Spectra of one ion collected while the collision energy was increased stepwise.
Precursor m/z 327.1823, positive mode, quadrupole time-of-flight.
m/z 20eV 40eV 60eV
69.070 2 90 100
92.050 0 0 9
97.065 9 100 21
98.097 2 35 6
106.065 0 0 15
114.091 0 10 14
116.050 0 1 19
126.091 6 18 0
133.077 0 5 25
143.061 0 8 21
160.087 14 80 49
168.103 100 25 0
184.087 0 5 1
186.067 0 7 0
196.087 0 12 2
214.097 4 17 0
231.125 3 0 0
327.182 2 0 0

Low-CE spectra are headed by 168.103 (C9H14NO2+); high-CE spectra are headed by 69.070 (C5H9+).
- Adduct: [M+H]+
- Predicted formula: C18H22N4O2
- Translate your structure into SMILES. O=C(CCNC(=O)C1CCCC1)Nc1cccc(-c2ccn[nH]2)c1
- Known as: 3-(cyclopentylformamido)-N-[3-(1H-pyrazol-5-yl)phenyl]propanamide
